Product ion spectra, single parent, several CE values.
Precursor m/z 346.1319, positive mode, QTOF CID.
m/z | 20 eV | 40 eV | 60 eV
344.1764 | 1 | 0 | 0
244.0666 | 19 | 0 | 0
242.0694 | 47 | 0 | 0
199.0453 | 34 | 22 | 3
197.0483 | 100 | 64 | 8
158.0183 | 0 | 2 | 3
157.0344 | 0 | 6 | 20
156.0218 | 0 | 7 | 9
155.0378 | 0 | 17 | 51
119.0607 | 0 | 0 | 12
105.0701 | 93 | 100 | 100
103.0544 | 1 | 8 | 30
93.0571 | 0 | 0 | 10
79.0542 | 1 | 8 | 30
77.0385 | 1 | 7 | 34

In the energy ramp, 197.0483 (C9H10ClN2O+) starts as the base peak and 105.0701 (C8H9+) ends as it.
How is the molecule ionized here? [M+H]+. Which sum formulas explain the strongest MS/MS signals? 242.0694 C10H13ClN3O2+; 197.0483 C9H10ClN2O+; 155.0378 C7H8ClN2+; 119.0607 C7H7N2+; 105.0701 C8H9+; 103.0544 C8H7+; 79.0542 C6H7+; 77.0385 C6H5+. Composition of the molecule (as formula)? C18H20ClN3O2. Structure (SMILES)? CC(=O)Nc1ccc(NCC(=O)NC(C)c2ccccc2)c(Cl)c1.
